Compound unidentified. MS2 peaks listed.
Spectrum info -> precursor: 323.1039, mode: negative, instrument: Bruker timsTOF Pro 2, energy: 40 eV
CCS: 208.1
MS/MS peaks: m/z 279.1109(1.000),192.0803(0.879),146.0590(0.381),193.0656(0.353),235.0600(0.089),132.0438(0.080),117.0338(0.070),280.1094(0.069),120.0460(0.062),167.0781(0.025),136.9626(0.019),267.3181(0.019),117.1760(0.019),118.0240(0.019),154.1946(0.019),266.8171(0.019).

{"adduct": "[M-H]-", "formula": "C18H16N2O4", "smiles": "O=C(O)c1ccc(C(=O)N2CCNC(=O)C2c2ccccc2)cc1"}
